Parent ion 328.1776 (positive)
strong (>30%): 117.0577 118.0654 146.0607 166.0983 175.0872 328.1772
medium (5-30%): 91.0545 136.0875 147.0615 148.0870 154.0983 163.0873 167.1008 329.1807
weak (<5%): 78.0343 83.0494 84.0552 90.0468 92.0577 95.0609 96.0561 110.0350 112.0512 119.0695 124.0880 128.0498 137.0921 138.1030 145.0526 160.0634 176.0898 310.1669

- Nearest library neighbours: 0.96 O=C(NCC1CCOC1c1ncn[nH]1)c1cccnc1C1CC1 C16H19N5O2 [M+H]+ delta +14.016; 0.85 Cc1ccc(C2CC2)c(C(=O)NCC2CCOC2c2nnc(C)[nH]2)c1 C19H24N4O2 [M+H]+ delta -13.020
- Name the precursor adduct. [M+H]+
- Elemental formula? C17H21N5O2
- Assign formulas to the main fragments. 175.0872 C10H11N2O+, 166.0983 C8H12N3O+, 163.0873 C9H11N2O+, 154.0983 C7H12N3O+, 146.0607 C9H8NO+, 136.0875 C7H10N3+, 118.0654 C8H8N+, 117.0577 C8H7N+
- Count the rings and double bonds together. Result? 10
- 2D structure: Cc1nnc(C2OCCC2CNC(=O)c2cccnc2C2CC2)[nH]1
- MS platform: Bruker timsTOF Pro 2
- Which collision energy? 20/40/60 eV combined
- Collision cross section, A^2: 181.0
